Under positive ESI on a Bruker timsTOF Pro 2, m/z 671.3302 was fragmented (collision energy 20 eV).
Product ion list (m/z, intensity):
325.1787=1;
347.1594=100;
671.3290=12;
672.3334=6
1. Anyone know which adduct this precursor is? [2M+Na]+
2. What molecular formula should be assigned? C17H20N6O
3. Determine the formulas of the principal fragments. 347.1594 C17H20N6NaO+
